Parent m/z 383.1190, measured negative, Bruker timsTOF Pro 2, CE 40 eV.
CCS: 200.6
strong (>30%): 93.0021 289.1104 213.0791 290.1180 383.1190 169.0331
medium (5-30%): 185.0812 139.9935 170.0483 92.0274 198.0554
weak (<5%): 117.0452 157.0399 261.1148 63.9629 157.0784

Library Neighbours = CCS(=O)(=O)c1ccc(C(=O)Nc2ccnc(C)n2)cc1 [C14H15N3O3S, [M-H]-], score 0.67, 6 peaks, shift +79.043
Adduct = [M-H]-
Candidate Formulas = C19H20N4O3S (+1.7 ppm), C15H24F3N2O2PS (+3.8 ppm), C18H23Cl2FN4 (-5.5 ppm), C14H25ClN2O8 (-9.5 ppm); 132 CHNOPSFCl formulas within 10 ppm
Formula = C19H20N4O3S
Fragments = 289.1104 C17H13N4O-; 213.0791 C11H9N4O-; 169.0331 C8H9O2S-; 93.0021 C2H5O2S-
Name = N-[3-(4,5-dimethyl-4H-1,2,4-triazol-3-yl)phenyl]-3-(ethanesulfonyl)benzamide
Smiles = CCS(=O)(=O)c1cccc(C(=O)Nc2cccc(-c3nnc(C)n3C)c2)c1
